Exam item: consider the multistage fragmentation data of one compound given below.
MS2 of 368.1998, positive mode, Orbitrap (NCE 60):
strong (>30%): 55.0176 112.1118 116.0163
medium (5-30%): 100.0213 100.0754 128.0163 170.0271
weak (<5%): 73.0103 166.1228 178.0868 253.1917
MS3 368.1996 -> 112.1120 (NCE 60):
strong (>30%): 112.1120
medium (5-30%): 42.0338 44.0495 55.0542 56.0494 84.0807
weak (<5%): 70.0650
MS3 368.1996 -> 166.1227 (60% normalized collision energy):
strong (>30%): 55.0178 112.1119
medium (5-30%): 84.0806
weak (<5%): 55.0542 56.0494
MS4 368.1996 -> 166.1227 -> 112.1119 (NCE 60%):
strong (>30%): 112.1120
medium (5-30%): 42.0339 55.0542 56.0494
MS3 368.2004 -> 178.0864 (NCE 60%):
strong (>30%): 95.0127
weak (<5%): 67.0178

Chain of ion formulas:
C18H30N3O3S+ -(C11H16N2O3S)-> C7H14N+
C18H30N3O3S+ -(C8H14N2O2S)-> C10H16NO+ -(C3H2O)-> C7H14N+
C18H30N3O3S+ -(C8H18N2OS)-> C10H12NO2+
How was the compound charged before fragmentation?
[M+H]+
What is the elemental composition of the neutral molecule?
C18H29N3O3S
Structure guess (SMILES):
Cc1csc(=O)n1CCC(=O)N1CCC(CCN2CCOCC2)CC1
